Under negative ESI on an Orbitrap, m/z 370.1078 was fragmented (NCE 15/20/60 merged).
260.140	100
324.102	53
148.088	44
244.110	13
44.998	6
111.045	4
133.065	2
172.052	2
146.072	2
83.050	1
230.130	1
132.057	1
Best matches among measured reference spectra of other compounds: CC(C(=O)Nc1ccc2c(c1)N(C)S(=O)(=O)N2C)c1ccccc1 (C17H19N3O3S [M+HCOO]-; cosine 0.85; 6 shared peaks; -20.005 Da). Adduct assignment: [M+HCOO]-. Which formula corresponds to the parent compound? C14H19N3O4S. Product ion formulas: 324.102 C14H18N3O4S-, 260.140 C14H18N3O2-, 244.110 C13H14N3O2-, 148.088 C8H10N3-, 111.045 C6H7O2-. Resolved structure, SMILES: CN1c2ccc(NC(=O)C3CCOCC3)cc2N(C)S1(=O)=O.
